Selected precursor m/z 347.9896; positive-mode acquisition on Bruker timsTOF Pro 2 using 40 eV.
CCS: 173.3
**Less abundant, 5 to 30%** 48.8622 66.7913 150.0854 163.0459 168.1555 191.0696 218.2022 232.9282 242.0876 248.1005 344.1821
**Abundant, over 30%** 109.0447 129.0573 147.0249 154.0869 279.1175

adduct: [M+H]+
formula: C12H14BrNO4S
precursor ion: C12H15BrNO4S+
fragments: 232.9282 C7H6BrO2S+, 163.0459 C9H9NS+
groups: carboxylic acid, sulfonamide, benzene ring, aryl bromide
smiles: Cc1ccc(S(=O)(=O)NC2CC(C(=O)O)C2)c(Br)c1
name: 3-(2-bromo-4-methylbenzenesulfonamido)cyclobutane-1-carboxylic acid
